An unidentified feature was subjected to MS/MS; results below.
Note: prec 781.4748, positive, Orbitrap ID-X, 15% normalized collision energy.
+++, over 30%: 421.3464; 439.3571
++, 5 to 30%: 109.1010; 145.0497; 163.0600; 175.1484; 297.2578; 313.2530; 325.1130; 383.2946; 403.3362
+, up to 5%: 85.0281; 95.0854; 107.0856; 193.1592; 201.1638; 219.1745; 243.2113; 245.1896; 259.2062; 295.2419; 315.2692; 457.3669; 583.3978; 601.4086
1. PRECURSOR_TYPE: [M+H-H2O]+
2. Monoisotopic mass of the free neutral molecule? 798.4766
3. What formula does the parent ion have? C42H69O13+
4. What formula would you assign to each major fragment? 439.3571 C30H47O2+; 421.3464 C30H45O+; 403.3362 C30H43+
5. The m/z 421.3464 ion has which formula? C30H45O+
6. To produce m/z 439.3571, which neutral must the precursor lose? C12H22O11
7. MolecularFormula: C42H70O14
8. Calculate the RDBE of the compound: 8
9. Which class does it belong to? Steroidal glycosides
10. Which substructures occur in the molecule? alcohol; glycoside; steroid-type tetracycle
11. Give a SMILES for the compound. CC(=CCCC(CO)C1CCC2(C)C3CCC4C(C)(C)C(OC5OC(CO)C(O)C(O)C5O)CC(O)C45CC35CCC12C)COC1OC(CO)C(O)C(O)C1O
